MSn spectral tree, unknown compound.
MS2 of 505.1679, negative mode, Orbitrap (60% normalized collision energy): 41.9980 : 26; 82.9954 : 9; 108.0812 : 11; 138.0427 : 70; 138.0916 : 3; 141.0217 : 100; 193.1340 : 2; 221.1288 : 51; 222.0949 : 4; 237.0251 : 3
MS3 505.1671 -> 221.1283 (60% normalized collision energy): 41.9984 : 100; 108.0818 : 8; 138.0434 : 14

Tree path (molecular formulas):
C24H30ClN4O4S- -(C12H13ClN2O2S)-> C12H17N2O2-
Precursor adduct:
[M+HCOO]-
State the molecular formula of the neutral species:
C23H29ClN4O2S
Give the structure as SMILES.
N(Cc1ccc(C(=O)NC(CC2CCCC2)C(=O)NC2CC2)s1)c1cc(Cl)cnc1C
